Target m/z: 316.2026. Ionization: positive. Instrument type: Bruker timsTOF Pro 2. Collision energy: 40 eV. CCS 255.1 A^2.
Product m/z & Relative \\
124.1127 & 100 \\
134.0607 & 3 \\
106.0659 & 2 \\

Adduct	[M+H]+
Formula	C18H25N3O2
Fragments	124.1127 C8H14N+
Groups	amide; tertiary amine; benzene ring; pyrrolidine
Smiles	CNC(=O)c1cccc(NC(=O)C(C2CC2)N2CCCC2)c1C
Name	3-[2-cyclopropyl-2-(pyrrolidin-1-yl)acetamido]-N,2-dimethylbenzamide
